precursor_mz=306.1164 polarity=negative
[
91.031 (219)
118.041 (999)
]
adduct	[M-H]-
formula	C17H14FN5
smiles	CC(Nc1ccc2ccc(F)cc2n1)c1nnc2ccccn12
instrument	Bruker timsTOF Pro 2
collision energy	40 eV
ccs	172.2
